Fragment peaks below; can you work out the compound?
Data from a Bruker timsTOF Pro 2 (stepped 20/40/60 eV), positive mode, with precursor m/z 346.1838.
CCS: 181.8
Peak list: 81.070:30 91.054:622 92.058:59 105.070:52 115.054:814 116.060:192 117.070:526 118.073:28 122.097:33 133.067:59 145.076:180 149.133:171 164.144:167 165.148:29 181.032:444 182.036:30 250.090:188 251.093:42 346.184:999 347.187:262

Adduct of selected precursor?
[M+H-H2O]+
What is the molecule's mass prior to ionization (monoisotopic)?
363.1868
Fragment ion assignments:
117.070 C9H9+, 115.054 C9H7+, 91.054 C7H7+
Peak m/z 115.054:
C9H7+
Indicative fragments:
91.054 = benzyl/tropylium
Determine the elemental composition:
C20H29NO3S
Degrees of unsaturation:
7
Report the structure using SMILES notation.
CC1CCC(O)C(C2CCCN2S(=O)(=O)c2ccc(C3CC3)cc2)C1
